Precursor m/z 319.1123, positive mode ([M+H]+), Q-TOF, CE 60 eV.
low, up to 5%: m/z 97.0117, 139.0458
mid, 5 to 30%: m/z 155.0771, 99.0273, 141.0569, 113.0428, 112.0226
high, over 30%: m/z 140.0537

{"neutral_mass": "318.1038", "fragments": "155.0771 C8H13NS+, 140.0537 C7H10NS+", "formula": "C16H18N2O3S", "rdbe": "9", "smiles": "c1(C(C)(C)C)csc(COc2cccc3c2NC(=O)CO3)n1"}
